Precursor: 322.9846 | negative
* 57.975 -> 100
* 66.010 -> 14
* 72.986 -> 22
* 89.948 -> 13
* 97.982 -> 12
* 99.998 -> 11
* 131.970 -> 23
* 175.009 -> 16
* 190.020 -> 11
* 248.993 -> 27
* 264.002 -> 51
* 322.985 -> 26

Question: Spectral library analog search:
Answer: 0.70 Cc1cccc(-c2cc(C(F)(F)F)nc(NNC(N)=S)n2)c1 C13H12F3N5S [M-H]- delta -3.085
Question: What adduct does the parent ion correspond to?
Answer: [M-H]-
Question: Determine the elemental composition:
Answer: C10H8N6OS3
Question: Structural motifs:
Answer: amide, thioether, benzene ring
Question: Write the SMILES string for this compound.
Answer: Nc1nnc(SCC(=O)Nc2cccc3nsnc23)s1
Question: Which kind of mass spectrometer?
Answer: Orbitrap ID-X
Question: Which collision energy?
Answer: stepped or merged NCE 20/30/60
